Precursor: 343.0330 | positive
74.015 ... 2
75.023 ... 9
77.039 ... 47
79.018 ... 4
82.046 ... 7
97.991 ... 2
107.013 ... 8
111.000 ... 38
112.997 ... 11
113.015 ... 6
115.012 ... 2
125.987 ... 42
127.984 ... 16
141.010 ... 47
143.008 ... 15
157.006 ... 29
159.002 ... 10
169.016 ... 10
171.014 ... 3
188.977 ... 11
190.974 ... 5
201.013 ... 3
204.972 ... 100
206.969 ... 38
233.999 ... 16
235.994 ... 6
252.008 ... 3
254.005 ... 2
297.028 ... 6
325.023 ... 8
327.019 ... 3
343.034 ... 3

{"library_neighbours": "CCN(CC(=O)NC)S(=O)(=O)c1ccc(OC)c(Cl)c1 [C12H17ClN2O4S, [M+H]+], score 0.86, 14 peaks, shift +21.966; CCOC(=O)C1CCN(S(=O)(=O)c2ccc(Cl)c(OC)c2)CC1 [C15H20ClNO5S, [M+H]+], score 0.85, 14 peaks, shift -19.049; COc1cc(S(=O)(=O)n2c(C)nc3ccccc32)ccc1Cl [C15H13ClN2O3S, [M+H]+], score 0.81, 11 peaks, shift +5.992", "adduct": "[M+H]+", "formula": "C11H13ClF2N2O4S", "diagnostic_ions": "77.039 = phenyl", "smiles": "O=C(CNS(=O)(=O)c1ccc(OC)c(Cl)c1)NCC(F)F", "instrument": "Bruker timsTOF Pro 2", "collision_energy": "20/40/60 eV combined", "ccs": "176.1"}
